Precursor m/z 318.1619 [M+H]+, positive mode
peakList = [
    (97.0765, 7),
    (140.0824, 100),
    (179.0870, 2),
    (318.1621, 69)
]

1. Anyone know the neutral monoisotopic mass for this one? 317.1540
2. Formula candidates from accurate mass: C14H21F2N3O3 (-1.5 ppm), C8H22F2N7O2P (+1.8 ppm), C17H20FN3O2 (+2.1 ppm), C12H26F2NO4P (-6.7 ppm), C10H25FN3O5P (+9.6 ppm); 29 CHNOPSFCl formulas within 10 ppm
3. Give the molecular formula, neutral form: C17H20FN3O2
4. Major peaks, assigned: 140.0824 C6H10N3O+; 97.0765 C5H9N2+
5. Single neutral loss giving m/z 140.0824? C11H11FO
6. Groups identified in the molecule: amide; benzene ring; pyrazole; aryl fluoride
7. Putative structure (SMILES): Cc1cc(C(=O)NC2CC(C)(C)Oc3cc(F)ccc32)n(C)n1
8. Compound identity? N-(7-fluoro-2,2-dimethyl-3,4-dihydro-2H-1-benzopyran-4-yl)-1,3-dimethyl-1H-pyrazole-5-carboxamide
9. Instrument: Bruker timsTOF Pro 2
10. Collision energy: 20 eV
11. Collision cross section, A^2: 184.5
